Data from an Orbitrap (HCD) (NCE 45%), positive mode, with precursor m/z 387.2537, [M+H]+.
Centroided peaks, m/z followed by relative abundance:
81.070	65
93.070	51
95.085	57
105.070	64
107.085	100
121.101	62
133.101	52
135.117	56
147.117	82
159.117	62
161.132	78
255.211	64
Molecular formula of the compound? C24H34O4
Groups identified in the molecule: alcohol, steroid-type tetracycle
Please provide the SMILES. CC12CCC(O)CC1CCC1C2CCC2(C)C(c3ccc(=O)oc3)CCC12O
Exam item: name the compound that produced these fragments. bufalin
Genus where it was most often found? Bufo
